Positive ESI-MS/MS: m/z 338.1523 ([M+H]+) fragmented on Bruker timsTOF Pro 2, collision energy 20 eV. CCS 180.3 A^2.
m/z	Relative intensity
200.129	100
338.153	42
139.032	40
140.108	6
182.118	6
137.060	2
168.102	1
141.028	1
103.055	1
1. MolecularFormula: C18H24ClNO3
2. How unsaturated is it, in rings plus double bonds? 7
3. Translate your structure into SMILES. COC(=O)C1CCC(C(=O)N(C)C(C)c2ccccc2Cl)CC1
